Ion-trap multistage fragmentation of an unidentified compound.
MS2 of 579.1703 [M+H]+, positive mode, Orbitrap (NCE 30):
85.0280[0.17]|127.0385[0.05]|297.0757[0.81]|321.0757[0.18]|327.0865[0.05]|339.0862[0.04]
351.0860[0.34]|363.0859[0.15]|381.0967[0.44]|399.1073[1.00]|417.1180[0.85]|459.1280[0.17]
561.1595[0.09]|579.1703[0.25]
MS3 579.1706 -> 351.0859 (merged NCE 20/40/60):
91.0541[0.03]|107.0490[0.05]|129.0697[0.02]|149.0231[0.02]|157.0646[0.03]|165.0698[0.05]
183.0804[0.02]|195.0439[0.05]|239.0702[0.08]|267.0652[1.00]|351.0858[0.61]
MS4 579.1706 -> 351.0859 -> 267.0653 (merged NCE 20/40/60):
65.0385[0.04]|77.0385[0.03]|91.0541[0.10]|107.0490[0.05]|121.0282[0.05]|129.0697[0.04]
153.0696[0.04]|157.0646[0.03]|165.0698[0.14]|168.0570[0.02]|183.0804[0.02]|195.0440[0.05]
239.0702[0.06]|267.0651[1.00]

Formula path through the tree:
C27H31O14+ -(C7H16O8)-> C20H15O6+ -(C4H4O2)-> C16H11O4+
formula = C27H30O14
class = Phenylpropanoids and polyketides / Isoflavonoids
smiles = c1(OC2OC(CO)C(O)C(O)C2O)ccc(-c2coc3c(C4OC(CO)C(O)C(O)C4O)c(O)ccc3c2=O)cc1
